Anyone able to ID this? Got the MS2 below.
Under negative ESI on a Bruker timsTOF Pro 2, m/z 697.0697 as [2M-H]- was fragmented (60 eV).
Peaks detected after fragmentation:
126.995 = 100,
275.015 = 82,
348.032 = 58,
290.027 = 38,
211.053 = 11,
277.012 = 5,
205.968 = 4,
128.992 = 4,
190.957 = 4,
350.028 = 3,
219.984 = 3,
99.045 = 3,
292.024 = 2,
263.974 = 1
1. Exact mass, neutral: 349.0387
2. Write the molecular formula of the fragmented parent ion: C26H31Cl2N2O12S2-
3. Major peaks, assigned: 348.032 C13H15ClNO6S-, 290.027 C11H13ClNO4S-, 275.015 C11H12ClO4S-, 211.053 C11H12ClO2-, 126.995 C6H4ClO-
4. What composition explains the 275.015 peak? C11H12ClO4S-
5. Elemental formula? C13H16ClNO6S
6. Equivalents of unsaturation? 6
7. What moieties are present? carboxylic acid, sulfonamide, benzene ring, aryl chloride
8. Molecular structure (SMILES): O=C(O)CNS(=O)(=O)c1cc(Cl)ccc1OCC1CCOC1
